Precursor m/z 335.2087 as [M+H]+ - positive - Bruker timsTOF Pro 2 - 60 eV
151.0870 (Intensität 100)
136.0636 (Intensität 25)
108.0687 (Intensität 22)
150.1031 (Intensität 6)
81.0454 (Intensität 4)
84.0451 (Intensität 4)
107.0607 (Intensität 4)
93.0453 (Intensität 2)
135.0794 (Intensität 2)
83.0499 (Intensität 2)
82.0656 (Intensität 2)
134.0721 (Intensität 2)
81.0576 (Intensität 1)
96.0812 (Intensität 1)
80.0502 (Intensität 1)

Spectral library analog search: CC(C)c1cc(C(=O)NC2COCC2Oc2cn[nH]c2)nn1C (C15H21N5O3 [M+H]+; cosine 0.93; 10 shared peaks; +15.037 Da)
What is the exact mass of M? 334.2005
Write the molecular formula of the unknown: C17H26N4O3
MS2 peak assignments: 151.0870 C8H11N2O+, 150.1031 C8H12N3+, 136.0636 C7H8N2O+, 108.0687 C6H8N2+, 81.0454 C4H5N2+
Proposed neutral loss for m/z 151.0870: C9H16N2O2
Which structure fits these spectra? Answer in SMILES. CC(C)c1cc(C(=O)NC2CCN(C3CCOCC3)C2=O)nn1C
